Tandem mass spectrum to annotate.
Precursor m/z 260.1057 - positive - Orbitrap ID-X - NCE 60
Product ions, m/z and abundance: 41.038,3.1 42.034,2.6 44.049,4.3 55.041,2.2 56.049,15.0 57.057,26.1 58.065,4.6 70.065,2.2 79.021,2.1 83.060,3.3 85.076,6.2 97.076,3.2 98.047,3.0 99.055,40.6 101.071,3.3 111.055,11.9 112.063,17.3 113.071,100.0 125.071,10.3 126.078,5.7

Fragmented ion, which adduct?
[M+H]+
Top-ranked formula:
C10H17N3O3S
Compound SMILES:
CN1CC2CN(S(=O)(=O)C3CC3)CCN2C1=O
